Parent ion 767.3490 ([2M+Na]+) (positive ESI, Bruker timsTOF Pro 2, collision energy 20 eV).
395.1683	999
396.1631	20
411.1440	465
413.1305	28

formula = C19H24N4O4
precursor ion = C38H48N8NaO8+
